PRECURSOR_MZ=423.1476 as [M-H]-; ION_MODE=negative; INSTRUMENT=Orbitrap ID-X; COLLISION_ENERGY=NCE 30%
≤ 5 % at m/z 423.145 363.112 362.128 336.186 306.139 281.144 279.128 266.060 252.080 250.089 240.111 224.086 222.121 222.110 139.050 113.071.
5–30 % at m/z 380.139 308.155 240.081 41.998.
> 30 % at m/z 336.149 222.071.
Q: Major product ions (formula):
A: 41.998 CNO-
Q: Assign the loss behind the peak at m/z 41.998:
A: C21H20FN3O3
Q: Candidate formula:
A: C22H21FN4O4
Q: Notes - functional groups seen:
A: carboxylic acid; amide; urea; benzene ring; pyridine; aryl fluoride
Q: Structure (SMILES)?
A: NC(=O)NCCCC(NC(=O)c1cc(-c2ccc(F)cc2)nc2ccccc12)C(=O)O
Q: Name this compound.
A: EiM08-22274
